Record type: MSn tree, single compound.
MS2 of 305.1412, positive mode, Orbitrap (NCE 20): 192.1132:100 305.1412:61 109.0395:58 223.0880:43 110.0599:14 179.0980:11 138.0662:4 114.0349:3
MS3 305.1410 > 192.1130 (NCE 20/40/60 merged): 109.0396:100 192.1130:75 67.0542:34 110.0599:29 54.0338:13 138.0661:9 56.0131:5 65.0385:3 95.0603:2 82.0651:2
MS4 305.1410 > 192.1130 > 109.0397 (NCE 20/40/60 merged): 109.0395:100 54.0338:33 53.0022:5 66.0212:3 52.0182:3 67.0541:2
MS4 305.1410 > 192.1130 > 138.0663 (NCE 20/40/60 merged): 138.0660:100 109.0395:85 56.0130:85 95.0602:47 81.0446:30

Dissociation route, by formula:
C15H18FN4O2+ -(C5H4FNO)-> C10H14N3O+ -(C5H9N)-> C5H5N2O+
C15H18FN4O2+ -(C5H4FNO)-> C10H14N3O+ -(C4H6)-> C6H8N3O+
Adduct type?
[M+H]+
Which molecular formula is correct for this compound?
C15H17FN4O2
SMILES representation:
Cn1nccc1C(=O)N1CCC(COc2ccc(F)cn2)C1
Structure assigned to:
5-fluoro-2-{[1-(1-methyl-1H-pyrazole-5-carbonyl)pyrrolidin-3-yl]methoxy}pyridine
